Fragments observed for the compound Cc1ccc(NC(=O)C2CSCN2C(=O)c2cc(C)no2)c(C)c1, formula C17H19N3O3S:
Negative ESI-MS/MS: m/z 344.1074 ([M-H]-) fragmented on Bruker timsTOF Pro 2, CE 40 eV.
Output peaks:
mz[84.9756]=100.0 C3HOS-
mz[206.0644]=88.1 C11H12NOS-
mz[120.0823]=53.1 C8H10N-
mz[215.0830]=42.4 C12H11N2O2-
mz[151.0514]=11.0 C7H7N2O2-
mz[169.0076]=5.2 C6H5N2O2S-
mz[165.0298]=3.4 C7H5N2O3-
mz[110.0232]=2.1 C5H4NO2-
